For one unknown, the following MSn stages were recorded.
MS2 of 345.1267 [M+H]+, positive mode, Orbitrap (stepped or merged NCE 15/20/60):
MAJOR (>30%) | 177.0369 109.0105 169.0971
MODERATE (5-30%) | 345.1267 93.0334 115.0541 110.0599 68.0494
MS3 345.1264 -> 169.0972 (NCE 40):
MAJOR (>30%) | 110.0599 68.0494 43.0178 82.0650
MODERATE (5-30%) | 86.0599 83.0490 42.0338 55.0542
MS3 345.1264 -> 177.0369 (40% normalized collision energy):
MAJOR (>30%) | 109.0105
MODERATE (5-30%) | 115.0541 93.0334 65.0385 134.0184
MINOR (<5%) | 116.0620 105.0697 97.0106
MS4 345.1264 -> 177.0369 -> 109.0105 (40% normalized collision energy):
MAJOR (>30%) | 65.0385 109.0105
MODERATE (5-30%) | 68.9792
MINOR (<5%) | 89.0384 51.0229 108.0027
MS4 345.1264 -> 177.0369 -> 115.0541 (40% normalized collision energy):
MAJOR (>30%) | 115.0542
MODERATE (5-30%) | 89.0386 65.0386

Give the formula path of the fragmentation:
C18H21N2O3S+ -(C10H8OS)-> C8H13N2O2+
C18H21N2O3S+ -(C8H12N2O2)-> C10H9OS+ -(C4H4O)-> C6H5S+
C18H21N2O3S+ -(C8H12N2O2)-> C10H9OS+ -(CH2OS)-> C9H7+
formula	C18H20N2O3S
smiles	Cc1noc(C)c1CCC(=O)NCC(c1ccsc1)c1ccco1
